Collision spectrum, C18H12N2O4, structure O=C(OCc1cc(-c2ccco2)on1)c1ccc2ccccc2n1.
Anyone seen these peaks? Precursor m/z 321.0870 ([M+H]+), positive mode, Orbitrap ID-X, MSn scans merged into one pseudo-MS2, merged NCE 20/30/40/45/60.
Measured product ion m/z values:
> 30 %: [128.0493 [C9H6N+],146.0599 [C9H8NO+],174.0549 [C10H8NO2+],321.0861 [C18H13N2O4+]]
5–30 %: [51.0229 [C4H3+],65.0383,75.0228,95.0124,95.0490,104.0493 [C7H6N+],129.0446,134.0599,160.0392]
≤ 5 %: [77.0384 [C6H5+],119.0490]
